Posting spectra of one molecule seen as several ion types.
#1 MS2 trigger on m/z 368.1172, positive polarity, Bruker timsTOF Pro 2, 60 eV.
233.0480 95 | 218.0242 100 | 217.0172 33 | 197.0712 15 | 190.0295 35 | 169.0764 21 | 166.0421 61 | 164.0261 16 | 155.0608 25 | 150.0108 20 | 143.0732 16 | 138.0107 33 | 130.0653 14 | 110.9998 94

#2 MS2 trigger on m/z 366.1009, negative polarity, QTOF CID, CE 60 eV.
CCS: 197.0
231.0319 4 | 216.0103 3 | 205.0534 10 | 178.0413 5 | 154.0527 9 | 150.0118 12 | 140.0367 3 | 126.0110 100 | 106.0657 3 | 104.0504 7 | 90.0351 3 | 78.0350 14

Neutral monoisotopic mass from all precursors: 367.1099 from 368.1172 as [M+H]+; 367.1082 from 366.1009 as [M-H]-.
Question: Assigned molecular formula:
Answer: C20H18ClN3O2
Question: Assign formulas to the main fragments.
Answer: from the [M-H]- precursor, 205.0534 C11H10ClN2-; 178.0413 C11H4N3-; 154.0527 C10H6N2-; 104.0504 C7H6N-; 78.0350 C5H4N-
Question: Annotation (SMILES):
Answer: CCc1c(C(=O)Nc2ccc3c(c2)COC3)cnn1-c1cccc(Cl)c1
